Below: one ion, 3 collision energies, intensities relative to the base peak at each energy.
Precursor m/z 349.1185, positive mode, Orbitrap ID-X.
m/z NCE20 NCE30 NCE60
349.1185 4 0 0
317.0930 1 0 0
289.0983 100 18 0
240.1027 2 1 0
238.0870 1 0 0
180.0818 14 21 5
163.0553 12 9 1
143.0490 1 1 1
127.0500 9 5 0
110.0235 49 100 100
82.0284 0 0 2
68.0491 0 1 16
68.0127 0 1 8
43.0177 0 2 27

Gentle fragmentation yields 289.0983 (C15H14FN2O3+) as the main ion, while stronger fragmentation makes 110.0235 (C5H4NO2+) the main ion.
1. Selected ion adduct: [M+H]+
2. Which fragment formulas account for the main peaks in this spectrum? 289.0983 C15H14FN2O3+; 180.0818 C10H11FNO+; 163.0553 C10H8FO+; 110.0235 C5H4NO2+; 68.0491 C4H6N+; 43.0177 C2H3O+
3. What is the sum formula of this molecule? C17H17FN2O5
4. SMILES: c1(OC2CC(C(=O)OC)N(C(=O)c3cc(C)on3)C2)ccccc1F
